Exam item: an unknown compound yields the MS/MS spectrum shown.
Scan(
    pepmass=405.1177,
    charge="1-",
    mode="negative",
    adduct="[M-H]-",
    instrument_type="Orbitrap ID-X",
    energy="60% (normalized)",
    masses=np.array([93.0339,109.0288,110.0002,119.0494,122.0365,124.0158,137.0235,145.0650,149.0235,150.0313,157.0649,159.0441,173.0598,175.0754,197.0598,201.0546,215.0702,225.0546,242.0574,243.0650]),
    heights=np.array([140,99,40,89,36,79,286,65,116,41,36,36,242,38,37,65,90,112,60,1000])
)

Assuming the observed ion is [M-H]-, M is 405.1177 + 1.0073 = 406.1250 Da.
Formula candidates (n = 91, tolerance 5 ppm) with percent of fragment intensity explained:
C21H23FO5S -0.1 ppm, 100%
C13H19FN6O8 +0.3 ppm, 99%
C19H25F3O2S2 +0.4 ppm, 99%
C16H24ClFN4O3S +2.0 ppm, 100%
C20H22O9 -3.5 ppm, 100%
Result: C20H22O9 (-3.5 ppm, RDBE 10). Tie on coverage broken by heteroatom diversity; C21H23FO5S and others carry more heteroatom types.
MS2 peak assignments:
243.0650 C14H11O4-, loss of an anhydrohexose (C6H10O5)
225.0546 C14H9O3-, loss of a hexose (C6H12O6)
215.0702 C13H11O3-, loss of C7H10O6
149.0235 C8H5O3-, loss of C12H16O6
137.0235 C7H5O3-, loss of C13H16O6
124.0158 C6H4O3-, loss of C14H17O6
119.0494 C8H7O-, loss of C12H14O8
109.0288 C6H5O2-, loss of C14H16O7
93.0339 C6H5O-, loss of C14H16O8
Fragment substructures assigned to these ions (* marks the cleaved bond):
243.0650 *Oc1c(O)cc(O)cc1C=Cc1ccc(O)cc1
225.0546 *c1c(O)cc(O)cc1C=Cc1ccc(O)cc1
149.0235 *C=Cc1cc(O)cc(O)c1O*
124.0158 *Oc1c(*)cc(O)cc1O
Formula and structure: C20H22O9; c1(C=Cc2cc(O)cc(O)c2OC2OC(CO)C(O)C(O)C2O)ccc(O)cc1
Isomers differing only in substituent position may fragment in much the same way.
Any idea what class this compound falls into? Stilbenes / Stilbene glycosides
